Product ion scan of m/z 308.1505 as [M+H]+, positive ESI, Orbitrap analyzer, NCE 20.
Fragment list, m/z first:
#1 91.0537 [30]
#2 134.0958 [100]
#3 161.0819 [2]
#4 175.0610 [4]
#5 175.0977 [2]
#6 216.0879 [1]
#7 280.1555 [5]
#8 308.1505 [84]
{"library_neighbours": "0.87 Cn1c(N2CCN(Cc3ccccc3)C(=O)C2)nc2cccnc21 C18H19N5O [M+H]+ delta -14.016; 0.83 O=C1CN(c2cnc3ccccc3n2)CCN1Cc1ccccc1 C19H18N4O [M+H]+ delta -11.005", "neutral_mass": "307.1433", "candidate_formulas": "C17H17N5O (-0.3 ppm), C14H26FNOS2 (-2.5 ppm), C16H21NO5 (+4.1 ppm); 12 CHNOPSFCl formulas within 5 ppm", "formula": "C17H17N5O", "fragments": "280.1555 C16H18N5+; 175.0610 C8H7N4O+; 134.0958 C9H12N+; 91.0537 C7H7+", "neutral_losses": "CO (carbon monoxide) to 280.1555", "diagnostic_ions": "91.0537 = benzyl/tropylium", "smiles": "O=C1CN(c2nccn3nccc23)CCN1Cc1ccccc1"}
